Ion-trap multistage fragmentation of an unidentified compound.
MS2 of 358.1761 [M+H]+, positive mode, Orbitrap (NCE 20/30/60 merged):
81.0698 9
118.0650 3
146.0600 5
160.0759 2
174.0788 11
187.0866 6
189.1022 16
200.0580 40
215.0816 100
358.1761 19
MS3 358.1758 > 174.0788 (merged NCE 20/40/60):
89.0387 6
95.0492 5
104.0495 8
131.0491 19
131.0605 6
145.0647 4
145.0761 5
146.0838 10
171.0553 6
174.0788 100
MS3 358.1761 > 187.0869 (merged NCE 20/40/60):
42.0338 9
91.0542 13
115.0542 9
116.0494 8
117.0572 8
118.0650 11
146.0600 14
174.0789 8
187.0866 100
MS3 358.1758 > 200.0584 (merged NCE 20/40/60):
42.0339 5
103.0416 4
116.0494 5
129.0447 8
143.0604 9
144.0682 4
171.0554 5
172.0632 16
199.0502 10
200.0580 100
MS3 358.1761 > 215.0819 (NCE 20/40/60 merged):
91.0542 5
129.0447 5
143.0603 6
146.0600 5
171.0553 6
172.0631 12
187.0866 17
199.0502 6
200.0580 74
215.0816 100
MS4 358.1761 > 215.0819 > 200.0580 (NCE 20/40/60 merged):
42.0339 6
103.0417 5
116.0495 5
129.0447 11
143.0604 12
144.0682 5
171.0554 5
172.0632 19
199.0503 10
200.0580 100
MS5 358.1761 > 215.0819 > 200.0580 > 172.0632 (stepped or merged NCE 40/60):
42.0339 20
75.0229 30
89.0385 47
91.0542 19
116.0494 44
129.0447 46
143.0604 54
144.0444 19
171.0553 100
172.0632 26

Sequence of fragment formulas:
C19H24N3O4+ -(C9H14NO3)-> C10H10N2O+
C19H24N3O4+ -(C8H13NO3)-> C11H11N2O+
C19H24N3O4+ -(C8H16NO2)-> C11H8N2O2+
C19H24N3O4+ -(C7H13NO2)-> C12H11N2O2+ -(CH3)-> C11H8N2O2+ -(CO)-> C10H8N2O+
FORMULA	C19H23N3O4
SMILES	n1c(-c2ccccc2OC)c(C(=O)NC2CCC(C(=O)O)CC2)cn1C
NAME	4-[3-(2-methoxyphenyl)-1-methyl-1H-pyrazole-4-amido]cyclohexane-1-carboxylic acid
